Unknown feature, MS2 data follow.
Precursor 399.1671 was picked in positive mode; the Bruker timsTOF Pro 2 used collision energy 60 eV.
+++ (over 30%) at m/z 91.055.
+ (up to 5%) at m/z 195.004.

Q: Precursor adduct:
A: [M+H]+
Q: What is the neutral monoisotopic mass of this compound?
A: 398.1588
Q: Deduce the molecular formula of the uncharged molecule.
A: C18H24F2N4O2S
Q: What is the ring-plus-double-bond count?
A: 8
Q: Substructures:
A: tertiary amine, sulfonamide, benzene ring, pyrazole
Q: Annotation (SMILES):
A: CC1CN(Cc2ccccc2)CCCN1S(=O)(=O)c1cnn(CC(F)F)c1
